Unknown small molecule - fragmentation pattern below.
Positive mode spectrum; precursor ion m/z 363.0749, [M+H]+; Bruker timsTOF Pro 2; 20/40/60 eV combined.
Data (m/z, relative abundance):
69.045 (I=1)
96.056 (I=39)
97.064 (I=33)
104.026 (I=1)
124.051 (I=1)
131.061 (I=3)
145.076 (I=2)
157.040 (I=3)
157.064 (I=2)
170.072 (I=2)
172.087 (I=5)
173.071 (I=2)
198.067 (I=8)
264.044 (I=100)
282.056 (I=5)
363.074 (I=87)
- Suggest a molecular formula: C13H13F3N4O3S
- Propose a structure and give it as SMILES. Cn1ccc(NS(=O)(=O)c2cccc(C(=O)NCC(F)(F)F)c2)n1
